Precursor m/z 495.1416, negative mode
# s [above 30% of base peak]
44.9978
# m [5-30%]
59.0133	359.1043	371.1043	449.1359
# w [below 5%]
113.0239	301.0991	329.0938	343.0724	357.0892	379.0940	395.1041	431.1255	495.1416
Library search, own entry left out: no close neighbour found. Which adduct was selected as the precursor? [M+HCOO]-. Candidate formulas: C23H27ClO7 (-2.5 ppm), C15H28ClFN2O10 (+3.9 ppm), C15H33ClFN4O2PS2 (-4.7 ppm); 140 CHNOPSFCl formulas within 5 ppm. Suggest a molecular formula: C23H27ClO7. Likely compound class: Organooxygen compounds / Carbohydrates and carbohydrate conjugates. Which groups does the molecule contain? alcohol; benzene ring; aryl chloride. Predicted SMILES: c1(Cl)ccc(C2OC(CO)C(O)C(O)C2O)cc1Cc1ccc(OC2CCOC2)cc1. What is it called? Empagliflozin. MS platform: Orbitrap ID-X. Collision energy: merged NCE 20/30/60.
